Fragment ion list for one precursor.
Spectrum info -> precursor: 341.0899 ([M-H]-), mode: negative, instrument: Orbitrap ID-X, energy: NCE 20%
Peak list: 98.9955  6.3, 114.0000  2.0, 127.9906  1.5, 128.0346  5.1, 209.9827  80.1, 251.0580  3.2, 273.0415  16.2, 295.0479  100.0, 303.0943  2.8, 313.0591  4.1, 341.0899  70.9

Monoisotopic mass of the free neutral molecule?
342.0982
Calculated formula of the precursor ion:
C15H18ClN2O5-
Fragment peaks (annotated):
313.0591 C13H14ClN2O5-; 295.0479 C13H12ClN2O4-; 273.0415 C14H10ClN2O2-; 251.0580 C12H12ClN2O2-; 209.9827 C8H3ClN2O3-; 128.0346 C5H6NO3-
What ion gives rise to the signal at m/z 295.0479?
C13H12ClN2O4-
Formula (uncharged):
C15H19ClN2O5
Groups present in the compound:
ester; amide; pyridine; aryl chloride
Which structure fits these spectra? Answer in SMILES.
CCOC(=O)CNC(=O)c1cnc(OC2CCOCC2)c(Cl)c1
